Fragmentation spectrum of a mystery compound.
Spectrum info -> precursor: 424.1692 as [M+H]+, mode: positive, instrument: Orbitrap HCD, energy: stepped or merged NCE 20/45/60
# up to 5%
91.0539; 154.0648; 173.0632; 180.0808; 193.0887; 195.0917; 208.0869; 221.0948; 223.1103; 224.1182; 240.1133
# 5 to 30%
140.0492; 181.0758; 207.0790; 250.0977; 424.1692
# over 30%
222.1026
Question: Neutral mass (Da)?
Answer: 423.1619
Question: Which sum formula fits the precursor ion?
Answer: C21H20F2N7O+
Question: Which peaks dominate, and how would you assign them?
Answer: 250.0977 C15H12N3O+; 224.1182 C14H14N3+; 222.1026 C14H12N3+
Question: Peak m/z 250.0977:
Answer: C15H12N3O+
Question: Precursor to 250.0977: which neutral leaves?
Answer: C6H8F2N4
Question: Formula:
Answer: C21H19F2N7O
Question: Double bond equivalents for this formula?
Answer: 15
Question: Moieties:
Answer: amide, benzene ring, pyridine, pyrazole
Question: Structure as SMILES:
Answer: Cc1nn(C)c2nc(-c3ccccc3)cc(C(=O)N3CCn4c(nnc4C(F)F)C3)c12
